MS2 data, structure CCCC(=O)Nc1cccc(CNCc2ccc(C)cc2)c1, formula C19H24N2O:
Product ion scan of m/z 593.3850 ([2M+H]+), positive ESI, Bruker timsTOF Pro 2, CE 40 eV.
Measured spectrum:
[105.070, 1000] (C8H9+), [176.108, 144] (C11H14NO+), [191.119, 102] (C11H15N2O+), [193.135, 43] (C11H17N2O+), [210.128, 113] (C15H16N+), [268.172, 21], [280.170, 356] (C19H22NO+), [297.197, 733] (C19H25N2O+)
CCS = 242.3
